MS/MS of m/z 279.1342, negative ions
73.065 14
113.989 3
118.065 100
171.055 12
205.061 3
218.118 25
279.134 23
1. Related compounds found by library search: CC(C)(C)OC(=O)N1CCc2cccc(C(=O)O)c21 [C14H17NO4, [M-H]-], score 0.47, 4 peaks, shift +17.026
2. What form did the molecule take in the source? [M-H]-
3. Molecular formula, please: C14H20N2O4
4. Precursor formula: C14H19N2O4-
5. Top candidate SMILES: CC(C)(C)OC(=O)Nc1ccc(C(N)CC(=O)O)cc1
6. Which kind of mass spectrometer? Orbitrap ID-X
7. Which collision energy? NCE 30
